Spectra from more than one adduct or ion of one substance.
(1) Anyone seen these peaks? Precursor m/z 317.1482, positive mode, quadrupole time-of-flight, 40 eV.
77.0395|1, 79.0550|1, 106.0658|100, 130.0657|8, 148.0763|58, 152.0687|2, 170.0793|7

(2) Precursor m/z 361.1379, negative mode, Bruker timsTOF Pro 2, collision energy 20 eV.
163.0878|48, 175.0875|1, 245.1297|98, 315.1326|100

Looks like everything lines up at 316.1409 from 317.1482 as [M+H]+, 316.1397 from 361.1379 as [M+HCOO]- neutral.
Formula	C15H19F3N2O2
Fragments	from the [M+H]+ precursor, 170.0793 C6H11F3NO+; 130.0657 C9H8N+
Smiles	CC(=O)Nc1ccccc1CN1CCC(O)(C(F)(F)F)CC1
